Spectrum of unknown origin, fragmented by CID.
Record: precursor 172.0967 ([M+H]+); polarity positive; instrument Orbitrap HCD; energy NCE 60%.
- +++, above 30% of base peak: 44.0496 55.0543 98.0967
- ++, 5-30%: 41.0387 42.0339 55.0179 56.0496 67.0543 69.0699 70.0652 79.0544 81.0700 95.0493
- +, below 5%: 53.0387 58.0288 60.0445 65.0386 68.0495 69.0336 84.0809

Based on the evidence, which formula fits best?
C8H13NO3
Proposed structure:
O=C(O)CN1CCCCCC1=O
